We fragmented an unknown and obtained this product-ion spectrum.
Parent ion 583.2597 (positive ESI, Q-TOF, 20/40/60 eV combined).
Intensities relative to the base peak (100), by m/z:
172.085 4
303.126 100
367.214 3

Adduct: [2M+Na]+
Neutral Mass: 280.1358
Precursor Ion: C26H40N8NaO2S2+
Fragments: 303.126 C13H20N4NaOS+; 172.085 C8H11N3Na+
Formula: C13H20N4OS
Smiles: CCNC(=O)C(C)Sc1nnc(C2CC2)n1C1CC1
